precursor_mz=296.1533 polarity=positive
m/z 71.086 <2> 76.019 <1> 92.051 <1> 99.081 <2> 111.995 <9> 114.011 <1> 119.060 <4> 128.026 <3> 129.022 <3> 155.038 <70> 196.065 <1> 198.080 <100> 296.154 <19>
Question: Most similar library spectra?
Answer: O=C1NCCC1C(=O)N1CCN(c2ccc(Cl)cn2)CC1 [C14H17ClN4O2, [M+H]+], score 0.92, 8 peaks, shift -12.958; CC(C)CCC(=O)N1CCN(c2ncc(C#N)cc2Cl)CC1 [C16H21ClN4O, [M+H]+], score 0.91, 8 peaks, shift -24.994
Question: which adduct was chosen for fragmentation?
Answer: [M+H]+
Question: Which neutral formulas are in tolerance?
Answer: C11H23FN3O3P (-0.3 ppm), C13H27ClNO2P (-2.6 ppm), C15H22ClN3O (+3.0 ppm), C14H22N3O2P (+3.6 ppm), C13H26FNOS2 (+6.9 ppm); 21 CHNOPSFCl formulas within 10 ppm
Question: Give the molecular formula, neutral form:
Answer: C15H22ClN3O
Question: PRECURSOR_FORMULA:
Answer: C15H23ClN3O+
Question: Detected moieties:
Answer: amide; pyridine; piperazine; aryl chloride
Question: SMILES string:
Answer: CCC(C)CC(=O)N1CCN(c2ncccc2Cl)CC1
Question: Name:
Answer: 1-[4-(3-chloropyridin-2-yl)piperazin-1-yl]-3-methylpentan-1-one
Question: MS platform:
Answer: Bruker timsTOF Pro 2
Question: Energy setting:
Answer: stepped 20/40/60 eV
